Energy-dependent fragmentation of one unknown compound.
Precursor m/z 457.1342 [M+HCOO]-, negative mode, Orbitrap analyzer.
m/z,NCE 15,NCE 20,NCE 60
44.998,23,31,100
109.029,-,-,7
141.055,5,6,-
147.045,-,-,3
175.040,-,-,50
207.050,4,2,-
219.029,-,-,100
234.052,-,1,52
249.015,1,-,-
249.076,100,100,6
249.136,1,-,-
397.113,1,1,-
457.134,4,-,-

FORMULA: C19H24O10
SMILES: COc1cc(C)c2c(OC)c(C)c(=O)oc2c1OC1OC(CO)C(O)C(O)C1O
